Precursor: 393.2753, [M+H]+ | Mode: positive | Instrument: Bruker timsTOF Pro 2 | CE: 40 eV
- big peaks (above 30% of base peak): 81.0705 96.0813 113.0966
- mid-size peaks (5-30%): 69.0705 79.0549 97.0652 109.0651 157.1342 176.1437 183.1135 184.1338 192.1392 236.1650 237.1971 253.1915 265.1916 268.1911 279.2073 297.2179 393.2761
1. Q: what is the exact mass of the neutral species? 392.2675
2. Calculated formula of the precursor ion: C22H37N2O4+
3. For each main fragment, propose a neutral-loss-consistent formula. 297.2179 C16H29N2O3+, 268.1911 C15H26NO3+, 253.1915 C14H25N2O2+, 183.1135 C9H15N2O2+, 113.0966 C7H13O+, 96.0813 C6H10N+, 81.0705 C6H9+, 79.0549 C6H7+
4. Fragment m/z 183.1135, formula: C9H15N2O2+
5. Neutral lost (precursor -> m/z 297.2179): C6H8O
6. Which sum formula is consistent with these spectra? C22H36N2O4
7. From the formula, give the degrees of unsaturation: 6
8. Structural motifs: amide; methoxy; piperidine; morpholine
9. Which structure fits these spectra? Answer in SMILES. COC(C(=O)N1CCOC2(CCN(C(=O)C(C)C3CC3)CC2)C1)C1CCCC1
